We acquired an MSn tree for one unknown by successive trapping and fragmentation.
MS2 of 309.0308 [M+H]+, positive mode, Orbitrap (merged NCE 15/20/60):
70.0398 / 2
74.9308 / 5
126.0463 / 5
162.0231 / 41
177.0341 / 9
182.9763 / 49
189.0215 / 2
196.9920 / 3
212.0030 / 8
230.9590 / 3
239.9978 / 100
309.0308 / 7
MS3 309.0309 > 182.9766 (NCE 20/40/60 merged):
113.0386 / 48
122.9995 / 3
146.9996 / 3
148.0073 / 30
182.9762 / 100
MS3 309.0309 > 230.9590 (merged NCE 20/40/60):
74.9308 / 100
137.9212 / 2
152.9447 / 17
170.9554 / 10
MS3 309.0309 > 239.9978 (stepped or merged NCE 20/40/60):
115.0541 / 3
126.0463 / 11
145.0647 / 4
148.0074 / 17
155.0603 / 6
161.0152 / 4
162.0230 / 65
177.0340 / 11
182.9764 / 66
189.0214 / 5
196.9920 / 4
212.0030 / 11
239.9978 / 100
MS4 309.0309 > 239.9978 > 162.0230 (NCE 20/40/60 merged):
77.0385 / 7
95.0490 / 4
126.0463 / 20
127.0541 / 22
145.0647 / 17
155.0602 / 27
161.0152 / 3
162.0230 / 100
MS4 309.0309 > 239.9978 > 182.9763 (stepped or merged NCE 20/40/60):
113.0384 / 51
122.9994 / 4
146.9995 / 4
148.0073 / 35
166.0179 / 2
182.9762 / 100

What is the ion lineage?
C13H11Cl2N4O+ -(C4H6N4O)-> C9H5Cl2+
C13H11Cl2N4O+ -(C2H3N3)-> C11H8Cl2NO+ -(CHClNO)-> C10H7Cl+
C13H11Cl2N4O+ -(C2H3N3)-> C11H8Cl2NO+ -(C2H3NO)-> C9H5Cl2+
Formula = C13H10Cl2N4O
Smiles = Clc1ccc(Cl)c(-c2ccc(CNn3cnnc3)o2)c1
